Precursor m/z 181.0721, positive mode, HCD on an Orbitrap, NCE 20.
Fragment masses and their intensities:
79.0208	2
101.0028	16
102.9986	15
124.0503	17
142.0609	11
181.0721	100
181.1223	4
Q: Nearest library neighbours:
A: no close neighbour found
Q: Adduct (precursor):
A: [M+H]+
Q: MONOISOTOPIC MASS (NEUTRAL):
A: 180.0647
Q: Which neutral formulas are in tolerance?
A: C7H8N4O2 (+0.5 ppm), C7H16OS2 (+3.1 ppm)
Q: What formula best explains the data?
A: C7H8N4O2
Q: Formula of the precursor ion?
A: C7H9N4O2+
Q: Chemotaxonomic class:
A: Imidazopyrimidines / Purines and purine derivatives
Q: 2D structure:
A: Cn1c(=O)[nH]c2ncn(C)c2c1=O
Q: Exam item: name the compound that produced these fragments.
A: paraxanthine
Q: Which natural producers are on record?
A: Mus musculus, Citrus maxima
